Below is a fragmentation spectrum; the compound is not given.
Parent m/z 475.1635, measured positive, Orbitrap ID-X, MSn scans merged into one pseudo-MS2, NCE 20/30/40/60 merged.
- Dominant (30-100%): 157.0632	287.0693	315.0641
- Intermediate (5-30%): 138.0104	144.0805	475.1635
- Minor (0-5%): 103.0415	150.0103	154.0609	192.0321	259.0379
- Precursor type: [M+H]+
- Which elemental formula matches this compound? C25H23ClN6O2
- So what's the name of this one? 4-[7-(4-CHLOROPHENYL)-8-OXO-7H,8H-[1,2,4]TRIAZOLO[4,3-A]PYRAZIN-3-YL]-N-[2-(1H-INDOL-3-YL)ETHYL]BUTANAMIDE
- What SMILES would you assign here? O=C(CCCc1nnc2c(=O)n(-c3ccc(Cl)cc3)ccn12)NCCc1c[nH]c2ccccc12
